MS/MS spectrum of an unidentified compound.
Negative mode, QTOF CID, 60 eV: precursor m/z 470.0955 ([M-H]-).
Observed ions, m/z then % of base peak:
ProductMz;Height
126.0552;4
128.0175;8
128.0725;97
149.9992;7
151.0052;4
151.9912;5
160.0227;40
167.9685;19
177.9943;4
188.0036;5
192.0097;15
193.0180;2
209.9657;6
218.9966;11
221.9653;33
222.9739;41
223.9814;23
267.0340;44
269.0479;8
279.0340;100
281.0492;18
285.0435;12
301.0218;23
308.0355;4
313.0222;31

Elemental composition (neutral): C23H22ClN3O4S. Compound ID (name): 1-{2-[(3-benzyl-7-chloro-4-oxo-3,4-dihydroquinazolin-2-yl)sulfanyl]acetyl}piperidine-4-carboxylic acid. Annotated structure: O=C(O)C1CCN(C(=O)CSc2nc3cc(Cl)ccc3c(=O)n2Cc2ccccc2)CC1.
